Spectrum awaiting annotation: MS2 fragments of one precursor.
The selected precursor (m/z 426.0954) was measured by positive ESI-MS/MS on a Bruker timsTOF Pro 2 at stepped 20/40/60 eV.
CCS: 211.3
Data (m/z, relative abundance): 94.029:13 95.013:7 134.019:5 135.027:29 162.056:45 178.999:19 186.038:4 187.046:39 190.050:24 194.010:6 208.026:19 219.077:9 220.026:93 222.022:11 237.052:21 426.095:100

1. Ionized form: [M+H]+
2. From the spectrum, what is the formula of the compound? C21H19N3O3S2
3. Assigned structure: o1c(-c2ccco2)nc(CC(=O)N2CCc3sc(-c4csc(C)n4)cc3C2)c1C
